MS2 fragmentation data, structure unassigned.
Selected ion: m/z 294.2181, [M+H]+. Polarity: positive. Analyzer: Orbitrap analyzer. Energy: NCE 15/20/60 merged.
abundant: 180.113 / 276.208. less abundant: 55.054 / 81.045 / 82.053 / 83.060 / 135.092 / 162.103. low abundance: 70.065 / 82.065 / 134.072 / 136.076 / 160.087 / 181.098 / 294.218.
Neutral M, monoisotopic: 293.2103
Annotated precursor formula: C16H28N3O2+
Which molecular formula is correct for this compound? C16H27N3O2
Name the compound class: Organic acids and derivatives > Carboxylic acids and derivatives > Amino acids, peptides, and analogues
Q: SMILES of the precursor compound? c1c(CC(CCCN)C(=O)O)ncn1C1CCC(C)CC1
